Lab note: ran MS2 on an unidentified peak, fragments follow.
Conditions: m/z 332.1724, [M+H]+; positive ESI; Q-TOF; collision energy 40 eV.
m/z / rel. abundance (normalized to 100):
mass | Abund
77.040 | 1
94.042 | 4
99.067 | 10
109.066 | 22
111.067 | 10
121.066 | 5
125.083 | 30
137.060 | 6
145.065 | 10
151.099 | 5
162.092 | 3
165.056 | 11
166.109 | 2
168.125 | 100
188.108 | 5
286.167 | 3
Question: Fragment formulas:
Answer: 168.125 C7H14N5+; 165.056 C9H9O3+; 145.065 C10H9O+; 137.060 C8H9O2+; 125.083 C5H9N4+; 111.067 C4H7N4+; 109.066 C7H9O+; 99.067 C3H7N4+
Question: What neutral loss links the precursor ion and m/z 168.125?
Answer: C9H8O3
Question: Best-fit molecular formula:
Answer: C16H21N5O3
Question: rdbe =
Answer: 9
Question: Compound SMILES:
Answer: COc1cccc(C(C(=O)O)N2CCN(c3nncn3C)CC2)c1
